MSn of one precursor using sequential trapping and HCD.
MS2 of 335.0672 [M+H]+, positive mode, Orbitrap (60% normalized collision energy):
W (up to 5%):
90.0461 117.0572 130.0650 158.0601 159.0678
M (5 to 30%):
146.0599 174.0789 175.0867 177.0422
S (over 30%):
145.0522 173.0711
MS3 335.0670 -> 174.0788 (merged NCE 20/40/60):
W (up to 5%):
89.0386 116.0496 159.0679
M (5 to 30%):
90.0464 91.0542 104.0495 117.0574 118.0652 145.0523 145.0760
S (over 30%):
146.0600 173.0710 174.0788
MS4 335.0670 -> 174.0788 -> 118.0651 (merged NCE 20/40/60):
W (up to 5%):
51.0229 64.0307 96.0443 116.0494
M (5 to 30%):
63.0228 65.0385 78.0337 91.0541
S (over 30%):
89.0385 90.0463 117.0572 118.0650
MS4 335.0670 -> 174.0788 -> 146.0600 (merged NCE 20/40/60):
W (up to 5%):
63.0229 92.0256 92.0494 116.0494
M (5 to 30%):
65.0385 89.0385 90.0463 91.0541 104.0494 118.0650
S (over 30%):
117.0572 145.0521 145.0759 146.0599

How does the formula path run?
C13H14F3N2O3S+ -(C3H4F3O2S)-> C10H10N2O+ -(C2H2NO)-> C8H8N+
C13H14F3N2O3S+ -(C3H4F3O2S)-> C10H10N2O+ -(CH2N)-> C9H8NO+
Question: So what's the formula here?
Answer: C13H13F3N2O3S
Question: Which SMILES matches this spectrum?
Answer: O=S(=O)(CCC(F)(F)F)NCc1cncc(-c2ccco2)c1
